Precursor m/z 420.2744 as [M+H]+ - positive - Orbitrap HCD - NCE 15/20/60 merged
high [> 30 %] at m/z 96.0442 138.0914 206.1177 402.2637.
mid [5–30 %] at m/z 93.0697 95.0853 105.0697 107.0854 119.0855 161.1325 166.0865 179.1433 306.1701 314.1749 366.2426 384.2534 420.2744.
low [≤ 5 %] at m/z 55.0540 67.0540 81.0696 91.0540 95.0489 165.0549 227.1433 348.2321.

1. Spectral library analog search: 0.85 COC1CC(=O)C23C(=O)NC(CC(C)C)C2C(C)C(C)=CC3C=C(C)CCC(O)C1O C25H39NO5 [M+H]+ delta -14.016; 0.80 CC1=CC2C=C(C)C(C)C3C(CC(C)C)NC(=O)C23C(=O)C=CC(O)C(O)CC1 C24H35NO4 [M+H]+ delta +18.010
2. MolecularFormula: C24H37NO5
3. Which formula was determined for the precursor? C24H38NO5+
4. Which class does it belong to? Alkaloids and derivatives > Cytochalasans > Aspochalasins
5. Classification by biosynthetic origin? Alkaloids > Pseudoalkaloids > Cytochalasan alkaloids
6. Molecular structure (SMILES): CC1=CC2C=C(C)C(C)C3C(CC(C)C)NC(=O)C23C(=O)CC(O)C(O)C(O)CC1
